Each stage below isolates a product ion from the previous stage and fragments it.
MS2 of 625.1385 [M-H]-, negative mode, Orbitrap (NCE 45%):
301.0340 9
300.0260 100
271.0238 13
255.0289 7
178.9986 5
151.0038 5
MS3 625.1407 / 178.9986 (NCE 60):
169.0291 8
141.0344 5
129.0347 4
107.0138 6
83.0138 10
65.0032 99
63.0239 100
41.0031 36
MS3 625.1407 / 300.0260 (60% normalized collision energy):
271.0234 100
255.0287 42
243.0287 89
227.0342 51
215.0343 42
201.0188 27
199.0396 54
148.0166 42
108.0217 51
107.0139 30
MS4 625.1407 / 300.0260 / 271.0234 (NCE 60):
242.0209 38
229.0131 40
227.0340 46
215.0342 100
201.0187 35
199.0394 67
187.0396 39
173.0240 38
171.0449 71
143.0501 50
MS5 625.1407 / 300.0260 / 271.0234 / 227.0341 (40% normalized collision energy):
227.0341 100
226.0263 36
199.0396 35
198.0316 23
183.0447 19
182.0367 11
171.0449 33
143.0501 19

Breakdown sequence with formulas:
C27H29O17-, minus C12H21O10 gives C15H8O7-, minus CHO gives C14H7O6-, minus CO2 gives C13H7O4-
Top-ranked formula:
C27H30O17
Resolved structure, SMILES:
O=c1c(OC2OC(CO)C(OC3OC(CO)C(O)C(O)C3O)C(O)C2O)c(-c2ccc(O)c(O)c2)oc2cc(O)cc(O)c12
Taxa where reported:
Prunus persica, Prunus dulcis, Prunus avium
